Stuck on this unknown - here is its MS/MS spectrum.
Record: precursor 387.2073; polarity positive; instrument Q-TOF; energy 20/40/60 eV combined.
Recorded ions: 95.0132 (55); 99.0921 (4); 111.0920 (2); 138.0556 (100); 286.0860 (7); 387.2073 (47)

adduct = [M+H]+
precursor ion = C17H31N4O4S+
fragments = 286.0860 C11H16N3O4S+; 138.0556 C7H8NO2+; 99.0921 C5H11N2+; 95.0132 C5H3O2+
formula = C17H30N4O4S
groups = amide; tertiary amine; sulfonamide; piperazine; furan
smiles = C1CN(CCNC(=O)c2ccco2)CCN1S(=O)(=O)N(CCC)CCC
